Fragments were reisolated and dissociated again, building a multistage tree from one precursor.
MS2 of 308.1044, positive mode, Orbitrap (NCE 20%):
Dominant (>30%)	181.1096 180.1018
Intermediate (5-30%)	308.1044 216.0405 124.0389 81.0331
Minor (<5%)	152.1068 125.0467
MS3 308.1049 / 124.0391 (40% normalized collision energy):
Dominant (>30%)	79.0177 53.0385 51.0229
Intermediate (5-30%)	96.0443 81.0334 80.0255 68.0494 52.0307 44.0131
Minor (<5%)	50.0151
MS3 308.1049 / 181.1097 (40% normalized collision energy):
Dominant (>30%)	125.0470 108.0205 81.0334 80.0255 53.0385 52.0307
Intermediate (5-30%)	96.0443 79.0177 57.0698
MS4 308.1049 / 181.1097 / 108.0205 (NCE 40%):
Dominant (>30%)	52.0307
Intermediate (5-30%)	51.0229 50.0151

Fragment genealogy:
C16H19ClNO3+, minus C10H13ClO gives C6H6NO2+
C16H19ClNO3+, minus C6H4ClO gives C10H15NO2+, minus C4H11N gives C6H4O2+
ADDUCT: [M+H]+
FORMULA: C16H18ClNO3
SMILES: C(C)(CC)NC(=O)c1ccc(COc2ccc(Cl)cc2)o1
NAME: N-(sec-butyl)-5-[(4-chlorophenoxy)methyl]-2-furamide
